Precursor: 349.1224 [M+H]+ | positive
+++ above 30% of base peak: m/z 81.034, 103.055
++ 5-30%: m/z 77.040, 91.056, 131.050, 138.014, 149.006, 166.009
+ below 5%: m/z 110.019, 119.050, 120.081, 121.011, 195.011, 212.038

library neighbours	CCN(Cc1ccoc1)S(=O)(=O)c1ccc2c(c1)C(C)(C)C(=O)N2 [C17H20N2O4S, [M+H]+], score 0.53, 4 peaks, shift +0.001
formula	C17H20N2O4S
fragments	166.009 C8H6O2S+; 149.006 C8H5OS+; 138.014 C7H6OS+; 131.050 C9H7O+; 121.011 C7H5S+; 103.055 C8H7+; 81.034 C5H5O+; 77.040 C6H5+
diagnostic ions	77.040 = phenyl
groups	amide; sulfonamide; benzene ring; furan
name	N-cyclopropyl-N-[(furan-2-yl)methyl]-2,4-dimethyl-5-sulfamoylbenzamide
smiles	C1(N(Cc2ccco2)C(=O)c2cc(S(N)(=O)=O)c(C)cc2C)CC1
instrument	Bruker timsTOF Pro 2
collision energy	60 eV
ccs	179.5
